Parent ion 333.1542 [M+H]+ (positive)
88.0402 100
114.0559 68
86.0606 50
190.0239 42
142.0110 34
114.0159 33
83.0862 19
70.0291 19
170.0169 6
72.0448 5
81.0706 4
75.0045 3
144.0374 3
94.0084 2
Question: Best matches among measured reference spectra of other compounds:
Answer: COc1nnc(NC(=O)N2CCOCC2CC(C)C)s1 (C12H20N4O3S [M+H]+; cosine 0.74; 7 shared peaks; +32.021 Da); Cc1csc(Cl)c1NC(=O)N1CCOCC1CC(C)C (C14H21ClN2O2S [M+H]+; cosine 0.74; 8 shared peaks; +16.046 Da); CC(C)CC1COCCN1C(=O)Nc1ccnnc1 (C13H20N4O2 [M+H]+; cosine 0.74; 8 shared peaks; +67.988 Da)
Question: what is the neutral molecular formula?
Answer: C14H19F3N4O2
Question: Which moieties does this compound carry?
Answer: urea; morpholine; trifluoromethyl
Question: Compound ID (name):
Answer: 3-(2-methylpropyl)-N-[6-(trifluoromethyl)pyridazin-3-yl]morpholine-4-carboxamide
Question: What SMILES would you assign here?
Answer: CC(C)CC1COCCN1C(=O)Nc1ccc(C(F)(F)F)nn1
Question: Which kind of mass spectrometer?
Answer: Bruker timsTOF Pro 2
Question: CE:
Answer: 60 eV
Question: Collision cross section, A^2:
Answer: 176.6
